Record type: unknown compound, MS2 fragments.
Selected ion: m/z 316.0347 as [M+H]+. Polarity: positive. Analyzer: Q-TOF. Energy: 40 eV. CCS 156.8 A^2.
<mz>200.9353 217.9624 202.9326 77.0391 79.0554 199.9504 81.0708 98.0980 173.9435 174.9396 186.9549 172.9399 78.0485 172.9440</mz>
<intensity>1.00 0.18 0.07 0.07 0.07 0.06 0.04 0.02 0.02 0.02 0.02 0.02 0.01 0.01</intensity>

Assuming [M+H]+, subtracting the adduct gives 316.0347 - 1.0073 = 315.0274 Da for the neutral.
The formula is C13H15BrFNO2 (+1.3 ppm, RDBE 6).
Identify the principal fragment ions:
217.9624 C7H6BrFNO+, loss of C6H10O
200.9353 C7H3BrFO+, loss of C6H13NO
199.9504 C7H4BrFN+, loss of C6H12O2
81.0708 C6H9+, loss of C7H7BrFNO2
77.0391 C6H5+, loss of C7H11BrFNO2; phenyl
Possible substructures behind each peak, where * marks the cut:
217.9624 *NC(=O)c1c(F)cccc1Br
200.9353 *C(=O)c1c(F)cccc1Br
81.0708 *CCC(*)C1CC1
In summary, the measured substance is O=C(NC(CCO)C1CC1)c1c(F)cccc1Br, of composition C13H15BrFNO2.
